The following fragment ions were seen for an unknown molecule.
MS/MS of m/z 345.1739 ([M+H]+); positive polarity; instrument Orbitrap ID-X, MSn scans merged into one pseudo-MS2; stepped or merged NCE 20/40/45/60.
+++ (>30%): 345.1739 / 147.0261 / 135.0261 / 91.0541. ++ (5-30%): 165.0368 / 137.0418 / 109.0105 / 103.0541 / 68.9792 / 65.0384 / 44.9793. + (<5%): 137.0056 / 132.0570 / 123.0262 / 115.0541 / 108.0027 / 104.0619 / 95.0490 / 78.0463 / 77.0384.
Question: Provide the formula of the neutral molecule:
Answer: C18H24N4OS
Question: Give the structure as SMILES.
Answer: c1cn(CC)c(N2CCN(C(=O)c3ccccc3SCC)CC2)n1
